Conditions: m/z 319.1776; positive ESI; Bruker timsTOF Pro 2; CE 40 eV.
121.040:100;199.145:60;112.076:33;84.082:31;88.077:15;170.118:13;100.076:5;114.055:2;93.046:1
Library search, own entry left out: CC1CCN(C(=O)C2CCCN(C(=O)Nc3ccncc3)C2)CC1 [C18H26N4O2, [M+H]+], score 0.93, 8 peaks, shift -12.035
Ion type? [M+H]+
What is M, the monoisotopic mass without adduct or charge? 318.1692
Possible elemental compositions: C11H25F3N4OS (+0.6 ppm), C16H22N4O3 (+3.6 ppm), C13H26N4O3S (-7.0 ppm), C11H22F4N4O2 (+7.7 ppm), C9H19FN10O2 (+8.4 ppm); 25 CHNOPSFCl formulas within 10 ppm
What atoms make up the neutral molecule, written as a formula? C16H22N4O3
Exercise: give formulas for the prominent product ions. 199.145 C10H19N2O2+; 121.040 C6H5N2O+; 112.076 C6H10NO+; 88.077 C4H10NO+; 84.082 C5H10N+
Determine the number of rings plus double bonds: 8
Top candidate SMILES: C1(C(=O)N2CCOCC2)CCCN(C(=O)Nc2ccncc2)C1
